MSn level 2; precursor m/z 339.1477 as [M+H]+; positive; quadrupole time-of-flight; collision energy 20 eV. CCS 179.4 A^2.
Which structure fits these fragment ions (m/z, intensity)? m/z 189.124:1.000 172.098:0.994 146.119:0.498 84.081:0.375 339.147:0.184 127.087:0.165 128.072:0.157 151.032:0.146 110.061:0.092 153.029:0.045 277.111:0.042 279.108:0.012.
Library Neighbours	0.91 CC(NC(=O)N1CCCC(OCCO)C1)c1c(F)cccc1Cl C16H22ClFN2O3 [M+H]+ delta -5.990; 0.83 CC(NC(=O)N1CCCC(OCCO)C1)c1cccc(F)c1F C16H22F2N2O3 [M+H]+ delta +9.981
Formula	C17H23ClN2O3
Diagnostic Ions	84.081 = tetrahydropyridinium (piperidine type)
Smiles	C1CCN(C(=O)NC2CCc3c(Cl)cccc32)CC1OCCO
